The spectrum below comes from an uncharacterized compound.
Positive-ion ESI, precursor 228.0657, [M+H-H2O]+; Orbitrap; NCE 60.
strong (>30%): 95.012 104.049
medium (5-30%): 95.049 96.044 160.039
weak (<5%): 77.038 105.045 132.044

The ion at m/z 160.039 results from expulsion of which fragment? C4H4O
Deduce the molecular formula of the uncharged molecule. C13H11NO4
In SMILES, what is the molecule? Cc1cccc(C(=O)O)c1NC(=O)c1ccco1
Name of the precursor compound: 2-(furan-2-amido)-3-methylbenzoic acid
